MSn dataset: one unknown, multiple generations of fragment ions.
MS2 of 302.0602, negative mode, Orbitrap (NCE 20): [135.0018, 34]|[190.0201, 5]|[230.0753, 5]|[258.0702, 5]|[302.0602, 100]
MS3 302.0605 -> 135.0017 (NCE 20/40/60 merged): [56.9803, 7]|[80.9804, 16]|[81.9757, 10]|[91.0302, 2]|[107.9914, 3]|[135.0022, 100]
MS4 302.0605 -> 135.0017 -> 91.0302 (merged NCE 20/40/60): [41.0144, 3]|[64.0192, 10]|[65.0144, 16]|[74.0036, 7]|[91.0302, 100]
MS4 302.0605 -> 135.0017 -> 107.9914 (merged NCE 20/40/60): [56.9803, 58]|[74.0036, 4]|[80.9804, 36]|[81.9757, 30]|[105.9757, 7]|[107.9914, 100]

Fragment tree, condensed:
C14H12N3O3S- -(C8H9NO3)-> C6H3N2S- -(CS)-> C5H3N2-
C14H12N3O3S- -(C8H9NO3)-> C6H3N2S- -(CHN)-> C5H2NS-
1. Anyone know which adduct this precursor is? [M-H]-
2. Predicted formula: C14H13N3O3S
3. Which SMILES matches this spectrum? c1cc2ncnc(C(=O)N3C4CCC3C(C(=O)O)C4)c2s1
